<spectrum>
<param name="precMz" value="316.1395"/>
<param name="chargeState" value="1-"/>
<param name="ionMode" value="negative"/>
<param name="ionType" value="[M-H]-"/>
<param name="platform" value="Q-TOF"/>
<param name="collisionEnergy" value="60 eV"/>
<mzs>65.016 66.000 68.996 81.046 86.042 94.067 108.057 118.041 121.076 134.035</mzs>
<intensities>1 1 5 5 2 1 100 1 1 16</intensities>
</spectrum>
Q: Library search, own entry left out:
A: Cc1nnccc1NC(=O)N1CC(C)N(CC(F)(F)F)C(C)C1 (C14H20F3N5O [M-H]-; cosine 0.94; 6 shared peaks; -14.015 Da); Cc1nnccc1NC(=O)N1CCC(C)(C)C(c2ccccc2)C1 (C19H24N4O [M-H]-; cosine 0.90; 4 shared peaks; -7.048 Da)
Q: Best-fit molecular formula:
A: C13H18F3N5O
Q: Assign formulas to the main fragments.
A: 134.035 C6H4N3O-; 108.057 C5H6N3-; 81.046 C4H5N2-; 68.996 CF3-
Q: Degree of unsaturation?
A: 6
Q: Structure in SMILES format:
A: c1(NC(=O)N2CCN(CC(F)(F)F)C(C)C2)ccnnc1C
Q: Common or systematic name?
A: 3-methyl-N-(3-methylpyridazin-4-yl)-4-(2,2,2-trifluoroethyl)piperazine-1-carboxamide
